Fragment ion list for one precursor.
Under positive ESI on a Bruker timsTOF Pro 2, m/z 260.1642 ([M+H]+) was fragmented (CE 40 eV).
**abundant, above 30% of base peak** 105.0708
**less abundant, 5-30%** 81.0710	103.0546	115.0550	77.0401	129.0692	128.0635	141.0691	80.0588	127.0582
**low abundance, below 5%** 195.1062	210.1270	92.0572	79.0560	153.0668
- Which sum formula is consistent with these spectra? C16H21NO2
- Please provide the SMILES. c1ccc(CNC(=O)CC2C=CCC2)cc1COC
